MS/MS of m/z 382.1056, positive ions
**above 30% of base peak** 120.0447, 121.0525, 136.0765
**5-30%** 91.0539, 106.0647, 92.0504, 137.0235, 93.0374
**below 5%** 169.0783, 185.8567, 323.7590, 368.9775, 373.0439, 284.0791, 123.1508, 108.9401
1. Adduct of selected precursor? [M+Na]+
2. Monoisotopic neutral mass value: 359.1169
3. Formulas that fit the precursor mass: C13H19FN5O4P (+1.4 ppm), C19H18FNO5 (-1.5 ppm), C13H24Cl2FN3O3 (-4.2 ppm), C9H19ClF5N5O2 (+4.6 ppm), C14H18FN3O7 (+9.7 ppm); 89 CHNOPSFCl formulas within 10 ppm
4. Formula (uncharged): C19H18FNO5
5. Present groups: carboxylic acid; amide; benzene ring; aryl fluoride
6. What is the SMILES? O=C(NCC(C(=O)O)c1ccc(F)cc1)c1cccc2c1OCCCO2
7. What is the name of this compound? 3-[(3,4-dihydro-2H-1,5-benzodioxepin-6-yl)formamido]-2-(4-fluorophenyl)propanoic acid
8. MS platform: Bruker timsTOF Pro 2
9. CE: 60 eV
10. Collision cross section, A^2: 191.5
